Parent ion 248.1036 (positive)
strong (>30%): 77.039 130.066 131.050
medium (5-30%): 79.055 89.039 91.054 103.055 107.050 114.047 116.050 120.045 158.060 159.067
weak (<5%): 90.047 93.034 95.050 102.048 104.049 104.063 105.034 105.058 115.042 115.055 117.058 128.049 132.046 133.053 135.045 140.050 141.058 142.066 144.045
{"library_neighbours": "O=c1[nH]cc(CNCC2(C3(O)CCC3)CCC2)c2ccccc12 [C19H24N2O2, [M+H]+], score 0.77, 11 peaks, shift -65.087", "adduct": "[M+H]+", "formula": "C12H13N3O3", "diagnostic_ions": "77.039 = phenyl", "smiles": "CNC(=O)Cc1noc(-c2cccc(O)c2C)n1", "name": "2-[5-(3-hydroxy-2-methylphenyl)-1,2,4-oxadiazol-3-yl]-N-methylacetamide", "instrument": "Bruker timsTOF Pro 2", "collision_energy": "60 eV", "ccs": "153.6"}
